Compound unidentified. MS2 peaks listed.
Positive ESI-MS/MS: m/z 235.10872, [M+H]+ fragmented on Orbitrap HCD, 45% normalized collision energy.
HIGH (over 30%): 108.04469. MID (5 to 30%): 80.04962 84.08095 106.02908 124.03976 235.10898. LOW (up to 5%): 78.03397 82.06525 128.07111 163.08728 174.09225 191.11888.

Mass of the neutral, [M+H]+ basis: 235.10872 - 1.0073 = 234.1014 Da
5 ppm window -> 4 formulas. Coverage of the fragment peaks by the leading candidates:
C9H15FN2O4 -0.6 ppm, 24%
C10H19O4P -2.8 ppm, 0%
C12H14N2O3 +4.3 ppm, 100%
Chosen: C12H14N2O3. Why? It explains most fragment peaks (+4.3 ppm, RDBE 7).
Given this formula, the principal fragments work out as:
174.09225 C11H12NO+, loss of CH3NO2
163.08728 C9H11N2O+, loss of C3H4O2
128.07111 C6H10NO2+, loss of C6H5NO
124.03976 C6H6NO2+, loss of C6H9NO
108.04469 C6H6NO+, loss of C6H9NO2
106.02908 C6H4NO+, loss of C6H11NO2
84.08095 C5H10N+, loss of C7H5NO3; tetrahydropyridinium (piperidine type)
82.06525 C5H8N+, loss of C7H7NO3
80.04962 C5H6N+, loss of C7H9NO3
The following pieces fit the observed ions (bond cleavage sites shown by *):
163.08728 *CCCN(*)C(=O)c1cccnc1
128.07111 *N1CCCCC1C(=O)O
108.04469 *C(=O)c1cccnc1
106.02908 *C(=O)c1cccnc1
What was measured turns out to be O=C(O)C1CCCCN1C(=O)c1cccnc1, i.e. C12H14N2O3.
